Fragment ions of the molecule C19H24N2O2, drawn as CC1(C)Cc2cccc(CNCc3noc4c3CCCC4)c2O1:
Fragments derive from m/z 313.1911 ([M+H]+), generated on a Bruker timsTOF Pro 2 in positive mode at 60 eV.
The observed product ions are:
BIG PEAKS (over 30%) at m/z 91.0546 [C7H7+] / 119.0496 [C8H7O+].
MID-SIZE PEAKS (5 to 30%) at m/z 65.0387 [C5H5+] / 105.0702 [C8H9+] / 128.0624 [C10H8+] / 161.0965 [C11H13O+].
SMALL PEAKS (up to 5%) at m/z 77.0385 [C6H5+] / 133.0652 [C9H9O+].
